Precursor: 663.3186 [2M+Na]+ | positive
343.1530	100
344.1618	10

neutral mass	320.1637
formula	C19H20N4O
fragments	343.1530 C19H20N4NaO+
instrument	Bruker timsTOF Pro 2
collision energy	40 eV
ccs	261.7
